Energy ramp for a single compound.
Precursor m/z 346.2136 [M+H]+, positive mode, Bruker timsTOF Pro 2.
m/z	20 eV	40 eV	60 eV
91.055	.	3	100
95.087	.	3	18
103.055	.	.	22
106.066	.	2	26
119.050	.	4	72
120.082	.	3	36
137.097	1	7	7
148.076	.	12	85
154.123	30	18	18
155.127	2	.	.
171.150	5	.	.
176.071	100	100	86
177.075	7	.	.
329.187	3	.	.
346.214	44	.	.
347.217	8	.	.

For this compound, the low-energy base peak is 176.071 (C10H10NO2+) and the high-energy base peak is 91.055 (C7H7+).
1. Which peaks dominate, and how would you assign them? 176.071 C10H10NO2+; 154.123 C9H16NO+; 148.076 C9H10NO+; 120.082 C8H10N+; 119.050 C8H7O+; 106.066 C7H8N+; 103.055 C8H7+; 95.087 C7H11+
2. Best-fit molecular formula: C19H27N3O3
3. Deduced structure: CC(NC(=O)CC1(CN)CCCCC1)c1ccc2c(c1)NC(=O)CO2
